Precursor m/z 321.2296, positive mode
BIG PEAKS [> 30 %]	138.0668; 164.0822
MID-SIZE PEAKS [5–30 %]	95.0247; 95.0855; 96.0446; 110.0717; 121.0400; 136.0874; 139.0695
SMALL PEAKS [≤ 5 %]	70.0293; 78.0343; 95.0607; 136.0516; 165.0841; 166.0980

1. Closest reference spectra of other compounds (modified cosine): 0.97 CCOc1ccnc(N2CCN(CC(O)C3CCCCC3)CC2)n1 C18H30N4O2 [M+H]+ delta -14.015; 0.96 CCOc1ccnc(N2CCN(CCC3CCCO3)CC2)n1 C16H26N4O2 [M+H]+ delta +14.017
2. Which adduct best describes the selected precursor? [M+H]+
3. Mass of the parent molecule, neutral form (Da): 320.2212
4. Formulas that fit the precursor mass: C15H33N2O3P (-1.7 ppm), C17H28N4O2 (+3.4 ppm), C14H32N4O2S (-7.1 ppm), C12H26F2N8 (-7.9 ppm); 12 CHNOPSFCl formulas within 10 ppm
5. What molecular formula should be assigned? C17H28N4O2
6. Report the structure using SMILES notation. CCOc1ccnc(N2CCN(CC3CCC(C)(C)O3)CC2)n1
7. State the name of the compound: 2-{4-[(5,5-dimethyloxolan-2-yl)methyl]piperazin-1-yl}-4-ethoxypyrimidine
8. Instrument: Bruker timsTOF Pro 2
9. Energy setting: 60 eV
10. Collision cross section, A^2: 182.9
